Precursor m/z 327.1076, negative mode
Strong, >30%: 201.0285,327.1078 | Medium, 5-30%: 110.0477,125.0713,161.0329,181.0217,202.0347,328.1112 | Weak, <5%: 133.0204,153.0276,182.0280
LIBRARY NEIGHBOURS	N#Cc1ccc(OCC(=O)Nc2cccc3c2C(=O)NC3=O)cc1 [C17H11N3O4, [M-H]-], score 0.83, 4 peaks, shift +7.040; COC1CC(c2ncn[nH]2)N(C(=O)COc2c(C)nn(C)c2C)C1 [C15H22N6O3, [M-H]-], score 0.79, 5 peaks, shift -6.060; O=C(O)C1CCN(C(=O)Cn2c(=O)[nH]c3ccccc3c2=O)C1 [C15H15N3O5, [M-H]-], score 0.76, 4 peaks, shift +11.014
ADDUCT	[M-H]-
NEUTRAL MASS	328.1147
FORMULA	C14H15F3N4O2
SMILES	Cc1nn(C)c(C)c1OCC(=O)Nc1cc(C(F)(F)F)ccn1
INSTRUMENT	Bruker timsTOF Pro 2
COLLISION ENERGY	stepped 20/40/60 eV
CCS	173.7
